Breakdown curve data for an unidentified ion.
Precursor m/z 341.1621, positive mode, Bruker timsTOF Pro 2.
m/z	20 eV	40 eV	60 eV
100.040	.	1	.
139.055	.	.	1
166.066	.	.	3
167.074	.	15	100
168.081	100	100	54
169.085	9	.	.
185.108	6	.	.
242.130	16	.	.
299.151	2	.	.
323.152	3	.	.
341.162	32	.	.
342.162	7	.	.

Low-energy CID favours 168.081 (C12H10N+), whereas high-energy CID favours 167.074 (C12H9N+).
ADDUCT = [M+H]+
FRAGMENTS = 242.130 C14H16N3O+, 168.081 C12H10N+, 167.074 C12H9N+
FORMULA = C18H20N4O3
SMILES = CC(=O)NCC(=O)NCC(=O)NC(c1ccccc1)c1ccccn1
NAME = 2-acetamido-N-({[phenyl(pyridin-2-yl)methyl]carbamoyl}methyl)acetamide
